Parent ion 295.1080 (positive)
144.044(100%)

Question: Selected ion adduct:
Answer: [M+H]+
Question: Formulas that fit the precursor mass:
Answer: C9H16ClFN6O2 (0.0 ppm), C17H14N2O3 (+1.0 ppm), C11H20Cl2N4O (-2.4 ppm), C14H21ClF2S (-4.5 ppm); 20 CHNOPSFCl formulas within 5 ppm
Question: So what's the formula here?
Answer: C17H14N2O3
Question: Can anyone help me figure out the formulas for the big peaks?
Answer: 144.044 C9H6NO+
Question: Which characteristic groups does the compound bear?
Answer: ester; amide; methoxy; benzene ring; indole
Question: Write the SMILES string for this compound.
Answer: COC(=O)c1ccccc1NC(=O)c1c[nH]c2ccccc12
Question: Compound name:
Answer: Cephalandole B
Question: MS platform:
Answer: Orbitrap ID-X
Question: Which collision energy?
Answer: NCE 15%
